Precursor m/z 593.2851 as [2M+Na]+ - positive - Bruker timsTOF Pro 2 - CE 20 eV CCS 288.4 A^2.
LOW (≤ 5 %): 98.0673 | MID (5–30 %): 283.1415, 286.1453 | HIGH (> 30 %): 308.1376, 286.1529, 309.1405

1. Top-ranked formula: C16H19N3O2
2. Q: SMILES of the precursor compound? CCc1ccccc1-c1noc(C2CC(=O)N(CC)C2)n1
